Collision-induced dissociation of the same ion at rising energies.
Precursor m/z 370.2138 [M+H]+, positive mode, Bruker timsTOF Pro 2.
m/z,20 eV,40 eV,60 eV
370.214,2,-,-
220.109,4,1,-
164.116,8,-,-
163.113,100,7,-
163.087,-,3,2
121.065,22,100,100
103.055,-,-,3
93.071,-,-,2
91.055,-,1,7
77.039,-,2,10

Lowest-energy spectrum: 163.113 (C11H15O+) on top. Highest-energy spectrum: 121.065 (C8H9O+) on top.
Question: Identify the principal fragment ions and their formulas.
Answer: 163.113 C11H15O+; 121.065 C8H9O+; 77.039 C6H5+
Question: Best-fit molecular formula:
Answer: C21H27N3O3
Question: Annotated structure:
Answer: CCCOc1ccc(CNC(=O)c2cc(N3CCOCC3)ccn2)c(C)c1
